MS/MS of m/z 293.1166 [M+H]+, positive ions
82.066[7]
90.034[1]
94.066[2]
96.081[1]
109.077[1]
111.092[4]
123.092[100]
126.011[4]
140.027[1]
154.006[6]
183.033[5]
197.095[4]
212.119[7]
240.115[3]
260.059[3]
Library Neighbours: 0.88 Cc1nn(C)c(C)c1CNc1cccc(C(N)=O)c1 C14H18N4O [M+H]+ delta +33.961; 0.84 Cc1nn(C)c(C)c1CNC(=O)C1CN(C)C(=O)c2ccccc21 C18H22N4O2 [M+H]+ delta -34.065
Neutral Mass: 292.1091
Candidate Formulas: C14H17ClN4O (+0.8 ppm), C14H19F3OS (-5.3 ppm), C13H21ClO5 (+5.4 ppm), C8H19ClF2N4O3 (-7.0 ppm), C15H12N6O (+7.1 ppm); 37 CHNOPSFCl formulas within 10 ppm
Formula: C14H17ClN4O
Precursor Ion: C14H18ClN4O+
Groups: amide; aniline nitrogen; benzene ring; pyrazole; aryl chloride
Smiles: Cc1nn(C)c(C)c1CNc1cc(C(N)=O)ccc1Cl
Instrument: Bruker timsTOF Pro 2
Collision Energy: 40 eV
Ccs: 162.8
